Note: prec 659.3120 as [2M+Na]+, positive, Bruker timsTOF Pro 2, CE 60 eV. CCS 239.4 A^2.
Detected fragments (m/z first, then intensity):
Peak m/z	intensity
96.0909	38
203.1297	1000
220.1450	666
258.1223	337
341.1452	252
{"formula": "C15H19FN6O", "precursor_ion": "C30H38F2N12NaO2+", "smiles": "CN1CCN(C(=O)Nc2ccncc2F)CC1c1nccn1C", "name": "N-(3-fluoropyridin-4-yl)-4-methyl-3-(1-methyl-1H-imidazol-2-yl)piperazine-1-carboxamide"}
